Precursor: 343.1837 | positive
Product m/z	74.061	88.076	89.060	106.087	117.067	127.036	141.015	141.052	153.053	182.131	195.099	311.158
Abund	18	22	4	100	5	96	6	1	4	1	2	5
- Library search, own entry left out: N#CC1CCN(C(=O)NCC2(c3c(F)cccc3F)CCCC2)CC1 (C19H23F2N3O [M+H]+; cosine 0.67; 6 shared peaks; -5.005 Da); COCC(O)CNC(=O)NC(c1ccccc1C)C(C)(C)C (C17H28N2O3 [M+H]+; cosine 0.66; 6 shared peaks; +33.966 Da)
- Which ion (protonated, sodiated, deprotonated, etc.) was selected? [M+H]+
- Monoisotopic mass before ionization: 342.1755
- Formula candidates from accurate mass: C17H24F2N2O3 (+2.7 ppm), C15H21F3N6 (-4.5 ppm), C12H25ClF2N6O (+5.2 ppm), C13H31N2O4PS (+6.5 ppm); 45 CHNOPSFCl formulas within 10 ppm
- Assigned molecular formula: C17H24F2N2O3
- Report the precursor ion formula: C17H25F2N2O3+
- Give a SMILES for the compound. C1CCCC1(CNC(=O)NCC(O)COC)c1ccc(F)cc1F
- Which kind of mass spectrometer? Bruker timsTOF Pro 2
- Collision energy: 40 eV
- Collision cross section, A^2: 176.1
